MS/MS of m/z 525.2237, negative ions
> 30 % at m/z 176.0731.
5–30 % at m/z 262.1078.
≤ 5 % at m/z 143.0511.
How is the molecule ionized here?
[2M-H]-
Deduce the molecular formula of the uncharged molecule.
C14H17NO4
Index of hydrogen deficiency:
7
Identify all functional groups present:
carboxylic acid, amide, benzene ring
Compound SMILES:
CC(CNC(=O)c1ccc2c(c1)CCOC2)C(=O)O
Instrument:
Bruker timsTOF Pro 2
Which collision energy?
60 eV
CCS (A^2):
215.8
